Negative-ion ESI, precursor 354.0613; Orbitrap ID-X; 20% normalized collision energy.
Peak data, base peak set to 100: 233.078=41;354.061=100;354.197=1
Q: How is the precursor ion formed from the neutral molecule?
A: [M-H]-
Q: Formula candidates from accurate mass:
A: C16H15F2NO4S (-1.2 ppm), C15H13N7S2 (+3.4 ppm), C11H13N7O5S (-3.7 ppm), C19H17NO2S2 (-4.2 ppm); 59 CHNOPSFCl formulas within 5 ppm
Q: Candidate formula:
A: C16H15F2NO4S
Q: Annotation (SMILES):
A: CC(C(=O)NS(C)(=O)=O)c1ccc(-c2ccc(O)c(F)c2)c(F)c1
